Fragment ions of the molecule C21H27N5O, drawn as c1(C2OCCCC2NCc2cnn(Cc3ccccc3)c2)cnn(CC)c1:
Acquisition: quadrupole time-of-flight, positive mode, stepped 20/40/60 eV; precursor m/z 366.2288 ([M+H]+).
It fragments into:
tall (over 30%): [91.0552 [C7H7+] 171.0925 [C11H11N2+]]
short (up to 5%): [109.0766 [C6H9N2+] 267.1609 366.2297 [C21H28N5O+]]
